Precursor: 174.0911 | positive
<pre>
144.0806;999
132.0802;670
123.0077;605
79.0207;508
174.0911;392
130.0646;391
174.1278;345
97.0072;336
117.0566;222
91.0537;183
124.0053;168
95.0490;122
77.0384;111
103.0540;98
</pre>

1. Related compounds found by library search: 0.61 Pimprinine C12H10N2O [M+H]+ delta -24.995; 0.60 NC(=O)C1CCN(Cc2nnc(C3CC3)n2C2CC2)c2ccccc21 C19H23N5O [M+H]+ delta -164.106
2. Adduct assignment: [M+H-H2O]+
3. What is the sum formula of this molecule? C11H13NO2
4. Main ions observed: 144.0806 C10H10N+, 132.0802 C9H10N+, 130.0646 C9H8N+
5. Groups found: carboxylic acid; aniline nitrogen; benzene ring
6. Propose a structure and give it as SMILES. CN1CC(CC(=O)O)c2ccccc21
7. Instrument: Orbitrap ID-X, MSn scans merged into one pseudo-MS2
8. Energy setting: stepped or merged NCE 20/40/45/60
